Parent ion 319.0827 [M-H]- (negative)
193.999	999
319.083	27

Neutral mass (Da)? 320.0903. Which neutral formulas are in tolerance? C14H16ClF3N2O (-1.1 ppm), C15H14F2N4S (-2.3 ppm), C11H17ClF4N2O2 (-4.7 ppm); 36 CHNOPSFCl formulas within 5 ppm. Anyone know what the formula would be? C14H16ClF3N2O. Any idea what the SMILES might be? O=C(Nc1ccc(Cl)c(C(F)(F)F)c1)NC1CCCCC1. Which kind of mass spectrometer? Orbitrap ID-X, MSn scans merged into one pseudo-MS2. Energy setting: NCE 20/30/40/60 merged.
